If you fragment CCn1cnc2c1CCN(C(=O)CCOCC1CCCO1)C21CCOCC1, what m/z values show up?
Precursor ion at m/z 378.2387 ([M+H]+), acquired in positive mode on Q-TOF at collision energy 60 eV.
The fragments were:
Big peaks (over 30%) | 175.124 [C11H15N2+]; 147.093 [C9H11N2+]; 161.108 [C10H13N2+]; 160.101 [C10H12N2+]; 132.075; 163.124 [C10H15N2+]; 120.082 [C8H10N+]
Mid-size peaks (5 to 30%) | 119.061 [C7H7N2+]; 131.063 [C8H7N2+]; 134.085 [C8H10N2+]; 159.093 [C10H11N2+]; 133.078 [C8H9N2+]; 187.124 [C12H15N2+]; 146.086 [C9H10N2+]; 145.077 [C9H9N2+]; 117.058 [C8H7N+]; 157.077 [C10H9N2+]; 192.150 [C11H18N3+]; 173.108 [C11H13N2+]; 130.066 [C9H8N+]
CCS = 188.3
